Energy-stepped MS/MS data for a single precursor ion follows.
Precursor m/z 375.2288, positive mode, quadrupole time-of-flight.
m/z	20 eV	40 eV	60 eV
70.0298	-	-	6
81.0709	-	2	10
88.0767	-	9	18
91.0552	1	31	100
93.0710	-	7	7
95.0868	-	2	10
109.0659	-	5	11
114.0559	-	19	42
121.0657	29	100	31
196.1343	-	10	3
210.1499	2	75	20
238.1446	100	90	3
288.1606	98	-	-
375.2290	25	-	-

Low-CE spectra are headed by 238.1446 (C13H20NO3+); high-CE spectra are headed by 91.0552 (C7H7+).
So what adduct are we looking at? [M+H]+. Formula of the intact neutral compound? C21H30N2O4. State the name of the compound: N-[(2-methoxyphenyl)methyl]-2-{1-[2-(morpholin-4-yl)-2-oxoethyl]cyclopentyl}acetamide. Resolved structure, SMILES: COc1ccccc1CNC(=O)CC1(CC(=O)N2CCOCC2)CCCC1.
